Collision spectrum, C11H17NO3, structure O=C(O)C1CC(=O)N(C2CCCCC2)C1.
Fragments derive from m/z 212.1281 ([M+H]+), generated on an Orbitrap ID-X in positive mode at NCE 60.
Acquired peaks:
#mz,Int.,assignment
41.039,11,C3H5+
55.054,100,C4H7+
56.049,12,C3H6N+
69.070,9,C5H9+
70.065,8,C4H8N+
83.085,10,C6H11+
84.044,48,C4H6NO+
130.050,9,C5H8NO3+
